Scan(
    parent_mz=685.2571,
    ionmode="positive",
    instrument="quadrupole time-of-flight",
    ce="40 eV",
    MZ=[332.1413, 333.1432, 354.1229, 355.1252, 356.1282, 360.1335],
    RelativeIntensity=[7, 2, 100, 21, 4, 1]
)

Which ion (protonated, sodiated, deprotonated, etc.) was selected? [2M+Na]+. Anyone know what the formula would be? C17H18FN3O3. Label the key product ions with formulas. 354.1229 C17H18FN3NaO3+.
